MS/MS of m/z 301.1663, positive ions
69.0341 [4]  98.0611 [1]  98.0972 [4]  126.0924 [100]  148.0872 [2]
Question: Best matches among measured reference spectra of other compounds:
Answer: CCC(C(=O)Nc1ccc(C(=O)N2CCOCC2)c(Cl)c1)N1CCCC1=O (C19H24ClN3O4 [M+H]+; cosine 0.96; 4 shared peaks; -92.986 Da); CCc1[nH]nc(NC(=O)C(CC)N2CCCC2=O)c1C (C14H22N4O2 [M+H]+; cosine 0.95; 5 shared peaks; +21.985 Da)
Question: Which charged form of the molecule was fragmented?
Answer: [M+H]+
Question: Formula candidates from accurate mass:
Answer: C16H20N4O2 (+1.3 ppm), C8H25ClN8S (-7.1 ppm), C9H25FN6S2 (+8.0 ppm); 26 CHNOPSFCl formulas within 10 ppm
Question: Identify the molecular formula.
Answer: C16H20N4O2
Question: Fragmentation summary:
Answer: 126.0924 C7H12NO+, 98.0972 C6H12N+, 69.0341 C4H5O+
Question: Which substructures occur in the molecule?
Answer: amide; lactam; benzene ring; pyrazole
Question: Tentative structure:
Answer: CCC(C(=O)Nc1ccc2c(C)n[nH]c2c1)N1CCCC1=O
Question: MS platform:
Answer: Bruker timsTOF Pro 2
Question: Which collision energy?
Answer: 40 eV
Question: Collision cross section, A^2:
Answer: 169.8
